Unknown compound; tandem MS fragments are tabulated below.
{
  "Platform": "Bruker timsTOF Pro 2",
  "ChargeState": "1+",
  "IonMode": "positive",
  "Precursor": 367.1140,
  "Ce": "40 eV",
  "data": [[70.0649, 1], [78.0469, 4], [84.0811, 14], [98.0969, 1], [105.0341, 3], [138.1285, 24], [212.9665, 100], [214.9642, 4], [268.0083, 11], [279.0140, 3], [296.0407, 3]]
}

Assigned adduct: [M+H]+. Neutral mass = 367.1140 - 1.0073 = 366.1067 Da.
Allowing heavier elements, C16H23BrN4O fits at +3.3 ppm (RDBE 7).
Given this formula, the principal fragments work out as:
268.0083 C10H11BrN3O+, loss of C6H13N
212.9665 C7H6BrN2O+, loss of C9H18N2
138.1285 C9H16N+, loss of C7H8BrN3O
84.0811 C5H10N+, loss of C11H14BrN3O
78.0469 C6H6+, loss of C10H18BrN4O
Structure: CC1C(N2CCCC2)CCN1C(=O)c1[nH]nc(C2CC2)c1Br (C16H23BrN4O).
